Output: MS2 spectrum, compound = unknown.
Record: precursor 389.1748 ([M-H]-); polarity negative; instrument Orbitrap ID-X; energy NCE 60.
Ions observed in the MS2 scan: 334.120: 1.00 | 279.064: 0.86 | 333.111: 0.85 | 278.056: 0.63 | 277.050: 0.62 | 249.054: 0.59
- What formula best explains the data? C25H26O4
- Structure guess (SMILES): CC(C)=CCc1cc(-c2coc3c(CC=C(C)C)c(O)ccc3c2=O)ccc1O
- State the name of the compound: Erysubin f
